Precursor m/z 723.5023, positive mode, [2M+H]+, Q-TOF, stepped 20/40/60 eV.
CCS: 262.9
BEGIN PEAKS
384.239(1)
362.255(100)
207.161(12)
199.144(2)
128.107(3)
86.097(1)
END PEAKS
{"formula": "C19H31N5O2", "groups": "amide", "smiles": "CCC(C)C(NC(C)=O)C(=O)N1CCn2c(C3CCCC3)nnc2C1C"}
